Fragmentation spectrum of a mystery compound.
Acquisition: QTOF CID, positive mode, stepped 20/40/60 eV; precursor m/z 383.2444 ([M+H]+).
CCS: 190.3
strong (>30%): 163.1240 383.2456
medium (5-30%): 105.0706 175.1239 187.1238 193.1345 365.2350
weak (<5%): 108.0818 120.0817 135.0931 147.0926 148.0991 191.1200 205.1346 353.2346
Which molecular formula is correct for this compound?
C22H30N4O2
Substructures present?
amide, tertiary amine, benzene ring, imidazole
Predicted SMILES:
CCn1cnc2c1CCN(CC(=O)NCc1cccc(C)c1)C21CCOCC1
